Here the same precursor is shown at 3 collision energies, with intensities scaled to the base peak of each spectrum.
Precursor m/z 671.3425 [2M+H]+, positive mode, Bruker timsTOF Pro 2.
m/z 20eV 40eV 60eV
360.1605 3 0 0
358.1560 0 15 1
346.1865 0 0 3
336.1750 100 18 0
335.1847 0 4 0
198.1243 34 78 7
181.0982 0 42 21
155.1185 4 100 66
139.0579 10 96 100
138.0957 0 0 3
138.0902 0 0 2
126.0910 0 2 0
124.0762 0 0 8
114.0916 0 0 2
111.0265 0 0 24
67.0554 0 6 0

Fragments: 198.1243 C9H16N3O2+; 181.0982 C9H13N2O2+; 155.1185 C8H15N2O+; 139.0579 C8H11S+; 111.0265 C6H7S+
Formula: C17H25N3O2S
Smiles: CCC(NC(=O)N1CCCC2C(=O)N(C)CC21)c1csc(C)c1
Name: (4aR,7aS)-6-methyl-N-[1-(5-methylthiophen-3-yl)propyl]-5-oxo-octahydro-1H-pyrrolo[3,4-b]pyridine-1-carboxamide
